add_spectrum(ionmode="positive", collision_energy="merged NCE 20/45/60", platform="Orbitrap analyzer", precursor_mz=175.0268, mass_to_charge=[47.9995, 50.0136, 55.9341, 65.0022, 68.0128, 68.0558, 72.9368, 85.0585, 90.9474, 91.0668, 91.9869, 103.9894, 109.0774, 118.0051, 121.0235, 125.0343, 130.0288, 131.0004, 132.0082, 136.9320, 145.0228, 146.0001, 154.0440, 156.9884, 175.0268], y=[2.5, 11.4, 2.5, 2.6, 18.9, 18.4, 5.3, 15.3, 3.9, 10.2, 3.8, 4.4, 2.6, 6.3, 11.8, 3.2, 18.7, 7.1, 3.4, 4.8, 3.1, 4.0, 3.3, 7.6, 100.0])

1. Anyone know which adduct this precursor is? [M+H]+
2. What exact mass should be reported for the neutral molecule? 174.0196
3. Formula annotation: C6H7ClN2O2
4. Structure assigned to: 6-CHLORO-3,4-DIMETHOXYPYRIDAZINE
5. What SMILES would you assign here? COc1nnc(Cl)cc1OC
